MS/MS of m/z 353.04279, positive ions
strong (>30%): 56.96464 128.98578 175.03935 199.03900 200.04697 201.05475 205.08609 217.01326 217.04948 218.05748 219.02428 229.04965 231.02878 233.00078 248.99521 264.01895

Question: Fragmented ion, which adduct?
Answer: [M+H]+
Question: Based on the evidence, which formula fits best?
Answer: C16H13ClO7
Question: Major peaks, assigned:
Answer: 229.04965 C13H9O4+; 217.01326 C11H5O5+; 201.05475 C12H9O3+
Question: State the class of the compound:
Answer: Isocoumarins and derivatives
Question: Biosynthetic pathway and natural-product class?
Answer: Shikimates and Phenylpropanoids / Coumarins
Question: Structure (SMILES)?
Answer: c1c(OC)cc(O)c2c(=O)oc3c(c12)C(C)(O)C(Cl)=C(OC)C3=O
Question: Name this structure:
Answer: (1R)-2-chloro-1,7-dihydroxy-3,9-dimethoxy-1-methylbenzo[c]chromene-4,6-dione
Question: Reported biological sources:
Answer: Rhizopycnis vagum
Question: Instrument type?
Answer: Orbitrap ID-X
Question: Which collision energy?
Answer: 60% (normalized)
